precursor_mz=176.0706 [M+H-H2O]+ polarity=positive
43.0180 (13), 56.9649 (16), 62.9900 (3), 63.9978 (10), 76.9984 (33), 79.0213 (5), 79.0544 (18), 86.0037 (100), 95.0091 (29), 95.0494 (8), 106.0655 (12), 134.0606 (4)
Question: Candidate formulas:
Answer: C10H11NO3 (0.0 ppm), C8H13F2NS (+1.1 ppm), C5H12ClN5O (+4.4 ppm)
Question: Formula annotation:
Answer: C10H11NO3
Question: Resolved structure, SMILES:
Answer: CC(=O)Nc1c(C)cccc1C(=O)O
Question: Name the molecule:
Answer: 2-Acetamido-3-methylbenzoic acid
Question: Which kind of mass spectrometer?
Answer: Orbitrap ID-X
Question: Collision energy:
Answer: 60% (normalized)
